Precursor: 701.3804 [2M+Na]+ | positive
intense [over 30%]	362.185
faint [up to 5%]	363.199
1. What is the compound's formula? C20H25N3O2
2. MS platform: Bruker timsTOF Pro 2
3. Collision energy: stepped 20/40/60 eV
4. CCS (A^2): 264.8
